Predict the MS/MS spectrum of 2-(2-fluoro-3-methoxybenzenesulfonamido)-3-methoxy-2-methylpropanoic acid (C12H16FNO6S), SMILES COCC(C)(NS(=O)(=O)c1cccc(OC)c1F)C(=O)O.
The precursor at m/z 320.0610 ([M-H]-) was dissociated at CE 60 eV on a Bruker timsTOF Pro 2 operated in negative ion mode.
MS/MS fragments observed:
75.025 : 46
77.966 : 28
91.020 : 29
95.031 : 43
96.004 : 2
102.034 : 3
105.035 : 100
121.018 : 2
121.029 : 3
124.033 : 27
125.029 : 7
125.042 : 15
130.067 : 4
144.046 : 4
145.052 : 2
145.055 : 4
150.985 : 6
209.013 : 5
209.016 : 2
